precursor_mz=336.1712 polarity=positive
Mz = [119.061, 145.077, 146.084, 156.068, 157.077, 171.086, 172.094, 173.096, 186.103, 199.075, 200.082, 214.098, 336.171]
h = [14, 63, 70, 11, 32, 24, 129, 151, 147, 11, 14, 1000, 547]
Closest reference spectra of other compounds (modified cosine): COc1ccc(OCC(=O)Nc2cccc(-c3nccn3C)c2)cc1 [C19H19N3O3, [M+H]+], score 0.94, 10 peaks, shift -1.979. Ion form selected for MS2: [M+H]+. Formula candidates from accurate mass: C20H21N3O2 (+1.6 ppm), C10H19F2N9O2 (+2.8 ppm), C12H25N5O4S (+3.6 ppm), C16H27ClFNO3 (-7.2 ppm), C13H26N3O5P (+8.7 ppm); 36 CHNOPSFCl formulas within 10 ppm. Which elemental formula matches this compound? C20H21N3O2. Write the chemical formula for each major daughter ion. 214.098 C12H12N3O+; 186.103 C11H12N3+; 157.077 C10H9N2+; 145.077 C9H9N2+. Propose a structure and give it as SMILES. Cc1cccc(C)c1OCC(=O)Nc1cccc(-c2nccn2C)c1. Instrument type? Bruker timsTOF Pro 2. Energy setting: 20/40/60 eV combined. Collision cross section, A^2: 192.5.
